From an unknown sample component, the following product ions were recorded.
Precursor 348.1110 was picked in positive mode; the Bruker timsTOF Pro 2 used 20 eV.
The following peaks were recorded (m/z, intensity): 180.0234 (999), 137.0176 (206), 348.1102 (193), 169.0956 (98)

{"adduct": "[M+H]+", "formula": "C13H16F3N5OS", "groups": "tertiary amine; urea; piperazine; imidazole; thiazole; trifluoromethyl", "smiles": "O=C(NCc1cn2ccsc2n1)N1CCN(CC(F)(F)F)CC1"}
